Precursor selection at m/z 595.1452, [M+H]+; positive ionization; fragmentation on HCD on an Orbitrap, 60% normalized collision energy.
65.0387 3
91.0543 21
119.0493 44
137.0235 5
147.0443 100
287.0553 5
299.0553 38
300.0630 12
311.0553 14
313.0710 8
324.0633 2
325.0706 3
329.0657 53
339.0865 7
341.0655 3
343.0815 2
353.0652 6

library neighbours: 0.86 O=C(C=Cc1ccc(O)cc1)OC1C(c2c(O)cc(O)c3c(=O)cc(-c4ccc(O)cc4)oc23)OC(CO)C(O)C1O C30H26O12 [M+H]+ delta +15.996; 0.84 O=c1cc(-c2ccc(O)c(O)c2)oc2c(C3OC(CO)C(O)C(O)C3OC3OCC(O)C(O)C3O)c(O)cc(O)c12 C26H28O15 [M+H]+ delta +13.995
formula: C30H26O13
class: Phenylpropanoids and polyketides > Flavonoids
np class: Shikimates and Phenylpropanoids; Flavonoids
name: Orientin-2''-O-p-trans-coumarate
smiles: O=C(C=Cc1ccc(O)cc1)OC1C(c2c(O)cc(O)c3c(=O)cc(-c4ccc(O)c(O)c4)oc23)OC(CO)C(O)C1O
